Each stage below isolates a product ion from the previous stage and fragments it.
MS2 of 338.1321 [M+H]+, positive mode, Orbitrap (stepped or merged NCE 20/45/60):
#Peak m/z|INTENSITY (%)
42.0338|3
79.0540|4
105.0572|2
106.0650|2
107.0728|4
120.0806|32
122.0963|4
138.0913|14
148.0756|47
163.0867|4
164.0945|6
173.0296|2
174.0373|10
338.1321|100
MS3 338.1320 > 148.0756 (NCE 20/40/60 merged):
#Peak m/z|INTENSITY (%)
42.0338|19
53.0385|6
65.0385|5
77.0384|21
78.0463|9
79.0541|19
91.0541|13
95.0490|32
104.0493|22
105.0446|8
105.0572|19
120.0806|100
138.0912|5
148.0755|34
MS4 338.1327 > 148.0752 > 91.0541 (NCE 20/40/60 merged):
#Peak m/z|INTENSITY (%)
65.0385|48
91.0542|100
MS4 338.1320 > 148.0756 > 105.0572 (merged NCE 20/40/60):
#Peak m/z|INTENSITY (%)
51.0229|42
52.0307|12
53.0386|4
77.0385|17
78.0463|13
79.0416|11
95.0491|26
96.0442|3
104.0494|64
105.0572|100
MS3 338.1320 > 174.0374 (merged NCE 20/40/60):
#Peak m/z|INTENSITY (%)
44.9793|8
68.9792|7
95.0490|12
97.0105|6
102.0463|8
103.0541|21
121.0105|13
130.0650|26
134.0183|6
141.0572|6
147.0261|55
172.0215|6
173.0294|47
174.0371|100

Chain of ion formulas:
C19H20N3OS+ -(C10H10N2S)-> C9H10NO+ -(C2H3NO)-> C7H7+
C19H20N3OS+ -(C10H10N2S)-> C9H10NO+ -(C2H3O)-> C7H7N+
C19H20N3OS+ -(C9H12N2O)-> C10H8NS+
Which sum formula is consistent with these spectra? C19H19N3OS
Compound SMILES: CN(C)c1cccc(C(=O)NCc2cncc(-c3cccs3)c2)c1
